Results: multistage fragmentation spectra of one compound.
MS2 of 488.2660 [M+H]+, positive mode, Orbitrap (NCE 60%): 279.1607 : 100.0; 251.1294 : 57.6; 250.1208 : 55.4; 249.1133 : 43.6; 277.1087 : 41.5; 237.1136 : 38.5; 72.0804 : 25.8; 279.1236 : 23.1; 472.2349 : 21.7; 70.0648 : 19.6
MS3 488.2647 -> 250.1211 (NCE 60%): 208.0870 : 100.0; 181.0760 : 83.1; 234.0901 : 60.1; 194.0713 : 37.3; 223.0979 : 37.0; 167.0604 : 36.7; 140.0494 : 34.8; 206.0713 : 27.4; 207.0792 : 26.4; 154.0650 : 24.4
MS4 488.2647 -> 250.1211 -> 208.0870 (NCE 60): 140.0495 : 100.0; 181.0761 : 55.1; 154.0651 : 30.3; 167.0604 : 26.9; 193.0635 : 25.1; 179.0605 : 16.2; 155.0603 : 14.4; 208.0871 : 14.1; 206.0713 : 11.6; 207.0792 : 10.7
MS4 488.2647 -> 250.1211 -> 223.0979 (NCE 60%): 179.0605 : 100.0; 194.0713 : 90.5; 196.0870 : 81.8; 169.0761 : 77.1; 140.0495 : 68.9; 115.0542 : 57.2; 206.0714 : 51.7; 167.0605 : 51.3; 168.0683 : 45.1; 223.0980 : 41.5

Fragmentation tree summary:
C28H34N5O3+ -(C13H20NO3)-> C15H14N4+ -(C2H4N)-> C13H10N3+
C28H34N5O3+ -(C13H20NO3)-> C15H14N4+ -(C2H3)-> C13H11N4+
FORMULA: C28H33N5O3
SMILES: c1(OC)ccc(CCNC(=O)Cn2cc(-c3ccccc3)c3ncnc(N(CC)CC)c32)cc1OC
